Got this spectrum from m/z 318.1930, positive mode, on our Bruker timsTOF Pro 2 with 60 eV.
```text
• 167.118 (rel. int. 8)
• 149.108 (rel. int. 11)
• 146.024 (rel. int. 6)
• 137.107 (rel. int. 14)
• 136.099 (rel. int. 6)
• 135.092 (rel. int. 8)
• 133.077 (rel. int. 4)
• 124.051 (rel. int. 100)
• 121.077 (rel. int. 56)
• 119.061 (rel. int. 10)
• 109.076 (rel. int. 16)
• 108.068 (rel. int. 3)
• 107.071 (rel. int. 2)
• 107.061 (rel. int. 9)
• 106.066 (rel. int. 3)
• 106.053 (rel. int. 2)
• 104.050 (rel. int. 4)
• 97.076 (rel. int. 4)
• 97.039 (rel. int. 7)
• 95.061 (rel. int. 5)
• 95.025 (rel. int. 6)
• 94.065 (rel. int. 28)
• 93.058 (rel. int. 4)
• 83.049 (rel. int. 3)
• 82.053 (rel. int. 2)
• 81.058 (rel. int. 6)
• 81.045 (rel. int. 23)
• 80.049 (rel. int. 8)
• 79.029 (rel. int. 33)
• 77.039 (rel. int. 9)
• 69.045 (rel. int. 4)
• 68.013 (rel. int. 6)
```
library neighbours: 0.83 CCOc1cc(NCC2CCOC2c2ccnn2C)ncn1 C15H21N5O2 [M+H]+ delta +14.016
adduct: [M+H]+
formula: C16H23N5O2
fragments: 124.051 C5H6N3O+, 121.077 C7H9N2+, 79.029 C4H3N2+
smiles: c1cc(C2OCCC2CNc2cc(OCC)ncn2)n(CC)n1
